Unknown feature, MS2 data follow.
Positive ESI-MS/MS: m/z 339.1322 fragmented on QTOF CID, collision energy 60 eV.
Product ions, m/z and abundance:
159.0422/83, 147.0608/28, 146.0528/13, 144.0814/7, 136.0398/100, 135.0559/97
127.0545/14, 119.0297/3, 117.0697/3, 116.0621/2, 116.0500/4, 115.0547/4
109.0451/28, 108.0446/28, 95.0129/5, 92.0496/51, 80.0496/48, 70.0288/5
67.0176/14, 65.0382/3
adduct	[M+H]+
precursor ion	C17H18F3N2O2+
formula	C17H17F3N2O2
smiles	Cc1cc(=O)c(C(=O)NC(C)Cc2ccccc2C(F)(F)F)c[nH]1
